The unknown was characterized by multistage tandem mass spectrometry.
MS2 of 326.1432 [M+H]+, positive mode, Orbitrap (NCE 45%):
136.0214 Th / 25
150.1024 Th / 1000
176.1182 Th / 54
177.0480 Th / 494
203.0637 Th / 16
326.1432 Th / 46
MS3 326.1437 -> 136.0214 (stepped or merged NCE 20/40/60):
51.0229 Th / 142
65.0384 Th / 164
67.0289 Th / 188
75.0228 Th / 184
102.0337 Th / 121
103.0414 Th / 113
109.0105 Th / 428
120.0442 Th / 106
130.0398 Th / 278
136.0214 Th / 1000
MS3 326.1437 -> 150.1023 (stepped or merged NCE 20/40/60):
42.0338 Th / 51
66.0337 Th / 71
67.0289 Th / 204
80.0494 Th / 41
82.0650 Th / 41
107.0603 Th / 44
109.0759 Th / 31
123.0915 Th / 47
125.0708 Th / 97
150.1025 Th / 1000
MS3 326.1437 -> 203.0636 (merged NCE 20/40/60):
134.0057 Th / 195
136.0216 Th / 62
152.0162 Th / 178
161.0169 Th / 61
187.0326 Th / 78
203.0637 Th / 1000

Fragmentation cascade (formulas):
C17H20N5S+ -(C10H14N4)-> C7H6NS+
C17H20N5S+ -(C9H8N2S)-> C8H12N3+
C17H20N5S+ -(C6H9N3)-> C11H11N2S+
Molecular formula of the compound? C17H19N5S. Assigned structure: Cc1cc(C)nc(N2CCN(c3nsc4ccccc34)CC2)n1.
